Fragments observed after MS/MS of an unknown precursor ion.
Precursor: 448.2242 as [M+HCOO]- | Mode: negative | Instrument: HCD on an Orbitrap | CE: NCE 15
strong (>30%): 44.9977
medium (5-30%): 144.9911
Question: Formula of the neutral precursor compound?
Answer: C25H29N3O2
Question: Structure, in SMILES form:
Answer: Cc1ccc(-c2nn(Cc3ccccc3)cc2C(=O)N2CCCC(C)(CO)C2)cc1
